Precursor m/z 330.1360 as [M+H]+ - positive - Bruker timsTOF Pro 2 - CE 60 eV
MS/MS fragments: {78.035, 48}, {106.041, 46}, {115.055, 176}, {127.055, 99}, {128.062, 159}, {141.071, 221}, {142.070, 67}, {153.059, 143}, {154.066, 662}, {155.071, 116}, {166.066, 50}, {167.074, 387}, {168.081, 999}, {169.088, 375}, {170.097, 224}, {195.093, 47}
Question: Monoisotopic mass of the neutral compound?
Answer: 329.1277
Question: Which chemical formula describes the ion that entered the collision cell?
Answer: C19H16N5O+
Question: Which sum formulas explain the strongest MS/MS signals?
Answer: 168.081 C12H10N+, 167.074 C12H9N+, 154.066 C11H8N+
Question: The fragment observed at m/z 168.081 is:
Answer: C12H10N+
Question: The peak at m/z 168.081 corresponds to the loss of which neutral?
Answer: C7H6N4O
Question: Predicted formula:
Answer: C19H15N5O
Question: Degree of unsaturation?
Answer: 15
Question: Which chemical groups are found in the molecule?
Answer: amide; benzene ring; pyridine; pyrazole
Question: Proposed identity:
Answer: 5-(4-methylphenyl)-N-{1H-pyrazolo[3,4-b]pyridin-5-yl}pyridine-3-carboxamide
Question: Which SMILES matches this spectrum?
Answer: Cc1ccc(-c2cncc(C(=O)Nc3cnc4[nH]ncc4c3)c2)cc1
